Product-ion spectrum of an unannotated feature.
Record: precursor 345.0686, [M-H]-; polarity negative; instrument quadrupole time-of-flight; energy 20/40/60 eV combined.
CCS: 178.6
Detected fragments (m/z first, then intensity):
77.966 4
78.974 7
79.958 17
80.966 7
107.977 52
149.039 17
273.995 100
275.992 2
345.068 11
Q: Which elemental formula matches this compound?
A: C14H19ClN2O4S
Q: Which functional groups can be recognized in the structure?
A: carboxylic acid, sulfonamide, benzene ring, pyrrolidine, aryl chloride
Q: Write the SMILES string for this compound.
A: O=C(O)C(CNS(=O)(=O)N1CCCC1)Cc1cccc(Cl)c1
